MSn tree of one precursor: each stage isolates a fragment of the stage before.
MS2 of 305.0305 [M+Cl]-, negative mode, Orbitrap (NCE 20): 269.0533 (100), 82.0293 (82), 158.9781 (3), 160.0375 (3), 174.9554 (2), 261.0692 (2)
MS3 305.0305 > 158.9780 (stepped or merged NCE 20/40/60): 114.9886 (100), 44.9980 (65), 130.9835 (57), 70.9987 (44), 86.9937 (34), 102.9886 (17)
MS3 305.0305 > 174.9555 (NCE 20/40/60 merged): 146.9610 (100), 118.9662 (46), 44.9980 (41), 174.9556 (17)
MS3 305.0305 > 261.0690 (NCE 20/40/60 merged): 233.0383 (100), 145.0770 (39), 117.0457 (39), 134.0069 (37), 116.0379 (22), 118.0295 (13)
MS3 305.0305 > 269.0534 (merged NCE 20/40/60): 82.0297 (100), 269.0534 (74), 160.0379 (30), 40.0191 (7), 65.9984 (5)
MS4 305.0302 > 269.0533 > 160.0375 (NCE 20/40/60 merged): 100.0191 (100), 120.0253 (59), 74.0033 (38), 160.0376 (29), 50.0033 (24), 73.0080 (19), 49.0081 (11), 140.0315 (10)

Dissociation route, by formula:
C12H9ClF3N2O2- -(ClH)-> C12H8F3N2O2- -(C5H3NO2)-> C7H5F3N-
- What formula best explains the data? C12H9F3N2O2
- Compound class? Benzenoids > Benzene and substituted derivatives > Anilides
- Identify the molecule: leflunomide
- Compound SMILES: Cc1oncc1C(=O)Nc1ccc(C(F)(F)F)cc1
